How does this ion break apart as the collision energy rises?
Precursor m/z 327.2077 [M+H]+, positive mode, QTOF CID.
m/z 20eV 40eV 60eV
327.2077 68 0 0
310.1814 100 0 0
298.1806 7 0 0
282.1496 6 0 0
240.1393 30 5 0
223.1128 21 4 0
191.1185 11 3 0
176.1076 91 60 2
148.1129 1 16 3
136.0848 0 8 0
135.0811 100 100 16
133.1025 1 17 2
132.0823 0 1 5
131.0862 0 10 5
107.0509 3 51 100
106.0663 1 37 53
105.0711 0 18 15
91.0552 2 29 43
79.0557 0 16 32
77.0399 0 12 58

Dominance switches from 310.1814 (C20H24NO2+) to 107.0509 (C7H7O+) across the collision energy range.
Fragment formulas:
310.1814 C20H24NO2+; 240.1393 C16H18NO+; 223.1128 C16H15O+; 191.1185 C11H15N2O+; 176.1076 C11H14NO+; 148.1129 C10H14N+; 135.0811 C9H11O+; 107.0509 C7H7O+
Which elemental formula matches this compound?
C20H26N2O2
Which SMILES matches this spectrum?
CCOc1cccc(CNCc2cccc(NC(=O)C(C)C)c2)c1
